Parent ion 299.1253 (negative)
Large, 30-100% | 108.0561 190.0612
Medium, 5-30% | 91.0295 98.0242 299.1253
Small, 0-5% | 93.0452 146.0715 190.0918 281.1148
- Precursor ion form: [M-H]-
- Exact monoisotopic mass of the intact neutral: 300.1335
- Which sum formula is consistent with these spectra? C14H16N6O2
- Neutral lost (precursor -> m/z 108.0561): C9H9N3O2
- Annotated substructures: amide
- Elucidated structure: O=C(CCC(=O)NN=Cc1ccc[nH]1)NN=Cc1ccc[nH]1
- Instrument: Orbitrap ID-X
- Energy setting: NCE 15
